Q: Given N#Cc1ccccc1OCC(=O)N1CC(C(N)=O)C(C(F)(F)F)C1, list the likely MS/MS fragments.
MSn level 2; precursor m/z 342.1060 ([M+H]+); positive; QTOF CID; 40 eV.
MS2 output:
MID, 5-30%: m/z 206.0429 102.0344 135.0908 150.0523 151.0366 130.0436 77.0391 105.0334 180.0630
HIGH, above 30% of base peak: m/z 132.0448 178.0477 104.0500 166.0480 195.0737 138.0524 160.0389
Collision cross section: 171.4
